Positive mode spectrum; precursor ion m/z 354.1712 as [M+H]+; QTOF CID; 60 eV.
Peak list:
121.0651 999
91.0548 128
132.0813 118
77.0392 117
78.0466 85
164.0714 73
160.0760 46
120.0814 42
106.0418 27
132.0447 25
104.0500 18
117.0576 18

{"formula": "C21H23NO4", "smiles": "COC(=O)c1cccc2c1CCCN2C(=O)CCc1ccc(OC)cc1"}
